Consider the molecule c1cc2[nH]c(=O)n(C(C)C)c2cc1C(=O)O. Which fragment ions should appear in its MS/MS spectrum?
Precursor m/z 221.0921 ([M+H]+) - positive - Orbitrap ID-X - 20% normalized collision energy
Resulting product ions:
- HIGH, 30-100%: 179.045, 221.092
- MID, 5-30%: 121.076, 135.055
- LOW, 0-5%: 138.055
